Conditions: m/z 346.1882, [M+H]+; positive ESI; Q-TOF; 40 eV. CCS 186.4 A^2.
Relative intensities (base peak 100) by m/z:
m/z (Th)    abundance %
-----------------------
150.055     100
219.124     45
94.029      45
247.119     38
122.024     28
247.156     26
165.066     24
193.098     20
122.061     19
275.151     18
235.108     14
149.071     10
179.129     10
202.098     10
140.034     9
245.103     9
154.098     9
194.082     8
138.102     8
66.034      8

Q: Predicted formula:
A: C17H23N5O3
Q: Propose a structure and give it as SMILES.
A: c1(C(=O)N2CCOC(c3nc(C(C)C)n[nH]3)C2)ccnc(OCC)c1
